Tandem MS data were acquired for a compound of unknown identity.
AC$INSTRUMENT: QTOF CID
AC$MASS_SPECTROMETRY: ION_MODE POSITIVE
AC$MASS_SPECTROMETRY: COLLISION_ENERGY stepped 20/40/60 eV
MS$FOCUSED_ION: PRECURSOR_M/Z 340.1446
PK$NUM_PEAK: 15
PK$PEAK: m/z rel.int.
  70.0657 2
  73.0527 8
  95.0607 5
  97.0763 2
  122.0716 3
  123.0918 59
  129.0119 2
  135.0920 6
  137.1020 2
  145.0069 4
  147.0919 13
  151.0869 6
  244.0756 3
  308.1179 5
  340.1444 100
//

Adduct [M+H]+ -> M = 340.1446 - 1.0073 = 339.1373 Da
Formula: C14H21N5O3S, +2.4 ppm, RDBE 7 (one of 51 candidates at 10 ppm).
Subformula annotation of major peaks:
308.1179 C13H18N5O2S+, loss of methanol (CH4O)
151.0869 C8H11N2O+, loss of C6H11N3O2S
147.0919 C9H11N2+, loss of C5H11N3O3S
145.0069 C4H5N2O2S+, loss of C10H17N3O
135.0920 C8H11N2+, loss of C6H11N3O3S
123.0918 C7H11N2+, loss of C7H11N3O3S
122.0716 C6H8N3+, loss of C8H14N2O3S
95.0607 C5H7N2+, loss of C9H15N3O3S
Compound: 2-[(2S,4R)-4-methoxy-1-[(1-methyl-1H-pyrazol-5-yl)sulfonyl]pyrrolidin-2-yl]-4,5-dimethyl-1H-imidazole. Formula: C14H21N5O3S. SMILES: COC1CC(c2nc(C)c(C)[nH]2)N(S(=O)(=O)c2ccnn2C)C1.
